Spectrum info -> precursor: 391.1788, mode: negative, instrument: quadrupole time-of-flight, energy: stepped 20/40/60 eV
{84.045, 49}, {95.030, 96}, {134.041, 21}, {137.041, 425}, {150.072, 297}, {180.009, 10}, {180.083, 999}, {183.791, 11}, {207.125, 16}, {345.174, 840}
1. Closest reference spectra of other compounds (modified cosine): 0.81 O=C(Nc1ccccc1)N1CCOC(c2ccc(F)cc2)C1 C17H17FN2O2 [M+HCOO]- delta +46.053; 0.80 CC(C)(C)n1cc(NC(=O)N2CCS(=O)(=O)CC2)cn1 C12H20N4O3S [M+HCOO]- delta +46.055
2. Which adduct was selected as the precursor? [M+HCOO]-
3. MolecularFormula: C18H23FN4O2
4. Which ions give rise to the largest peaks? 345.174 C18H22FN4O2-, 180.083 C10H11FNO-, 150.072 C9H9FN-, 137.041 C8H6FO-, 95.030 C6H4F-
5. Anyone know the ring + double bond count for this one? 9
6. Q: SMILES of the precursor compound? Cc1nn(C)cc1C(C)NC(=O)N1CCOC(c2cccc(F)c2)C1
